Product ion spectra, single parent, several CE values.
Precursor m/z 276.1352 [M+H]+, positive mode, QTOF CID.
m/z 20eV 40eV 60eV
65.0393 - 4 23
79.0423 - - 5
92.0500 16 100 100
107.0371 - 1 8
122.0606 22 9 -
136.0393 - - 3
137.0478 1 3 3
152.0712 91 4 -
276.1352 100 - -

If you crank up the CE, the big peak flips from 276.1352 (C14H18N3O3+) to 92.0500 (C6H6N+).
MS2 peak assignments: 152.0712 C8H10NO2+, 122.0606 C7H8NO+, 92.0500 C6H6N+. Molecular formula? C14H17N3O3. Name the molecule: 3-[(3,4-dimethoxypyridin-2-yl)methyl]-5,6-dimethyl-3,4-dihydropyrimidin-4-one. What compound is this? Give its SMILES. COc1ccnc(Cn2cnc(C)c(C)c2=O)c1OC.
